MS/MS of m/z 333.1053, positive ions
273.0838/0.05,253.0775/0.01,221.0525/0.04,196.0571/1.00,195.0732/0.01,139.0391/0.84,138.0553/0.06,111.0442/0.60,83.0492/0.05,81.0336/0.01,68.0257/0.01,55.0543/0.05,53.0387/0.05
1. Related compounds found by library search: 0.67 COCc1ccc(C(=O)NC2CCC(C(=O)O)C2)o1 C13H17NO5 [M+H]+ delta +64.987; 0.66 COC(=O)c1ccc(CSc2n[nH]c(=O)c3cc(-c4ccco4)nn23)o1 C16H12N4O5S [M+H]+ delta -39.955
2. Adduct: [M+H]+
3. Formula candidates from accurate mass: C17H14F2N2O3 (+2.3 ppm), C14H21ClF4S (-2.5 ppm), C11H16N4O8 (+3.6 ppm); 39 CHNOPSFCl formulas within 5 ppm
4. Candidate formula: C17H14F2N2O3
5. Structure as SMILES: COCc1ccc(C(=O)Nc2cc(C)nc3c(F)cc(F)cc23)o1
6. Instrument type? Orbitrap ID-X
7. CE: 45% (normalized)
